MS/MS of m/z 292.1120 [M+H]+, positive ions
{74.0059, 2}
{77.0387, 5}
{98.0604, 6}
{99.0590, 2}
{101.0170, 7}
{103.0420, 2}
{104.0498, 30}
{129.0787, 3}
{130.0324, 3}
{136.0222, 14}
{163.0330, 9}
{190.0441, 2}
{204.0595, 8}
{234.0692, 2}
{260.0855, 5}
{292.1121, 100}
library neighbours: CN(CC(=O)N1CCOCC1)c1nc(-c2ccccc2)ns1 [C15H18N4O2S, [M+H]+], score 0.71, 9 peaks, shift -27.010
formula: C14H17N3O2S
fragments: 260.0855 C13H14N3OS+; 204.0595 C10H10N3S+; 163.0330 C8H7N2S+; 98.0604 C5H8NO+; 77.0387 C6H5+
groups: methoxy; benzene ring; morpholine
smiles: c1(N2CCOC(COC)C2)nc(-c2ccccc2)ns1
instrument: Bruker timsTOF Pro 2
collision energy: 20/40/60 eV combined
ccs: 166.4
